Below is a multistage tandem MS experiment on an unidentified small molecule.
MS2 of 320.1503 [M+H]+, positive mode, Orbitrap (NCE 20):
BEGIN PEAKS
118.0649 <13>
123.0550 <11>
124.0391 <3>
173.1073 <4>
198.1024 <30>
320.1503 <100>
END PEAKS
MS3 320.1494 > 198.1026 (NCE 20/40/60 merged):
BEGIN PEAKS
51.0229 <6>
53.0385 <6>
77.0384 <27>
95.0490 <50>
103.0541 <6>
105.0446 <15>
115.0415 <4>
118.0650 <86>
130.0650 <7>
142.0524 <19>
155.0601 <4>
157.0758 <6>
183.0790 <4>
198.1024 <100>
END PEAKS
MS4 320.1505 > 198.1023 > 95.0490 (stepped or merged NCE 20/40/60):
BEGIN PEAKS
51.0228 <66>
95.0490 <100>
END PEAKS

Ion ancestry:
C18H18N5O+ -(C6H6N2O)-> C12H12N3+
Formula: C18H17N5O
Smiles: Cc1nn(-c2ccccc2)c(C)c1C=NNC(=O)c1ccccn1
